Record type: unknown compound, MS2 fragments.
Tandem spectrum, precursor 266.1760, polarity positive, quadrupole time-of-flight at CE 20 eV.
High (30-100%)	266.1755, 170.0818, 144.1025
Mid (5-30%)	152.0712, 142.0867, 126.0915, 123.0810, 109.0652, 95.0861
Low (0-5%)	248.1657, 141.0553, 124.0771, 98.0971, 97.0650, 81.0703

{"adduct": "[M+H]+", "formula": "C15H23NO3", "smiles": "CC1CCC(C(=O)O)CN1C(=O)CC1=CCCCC1"}
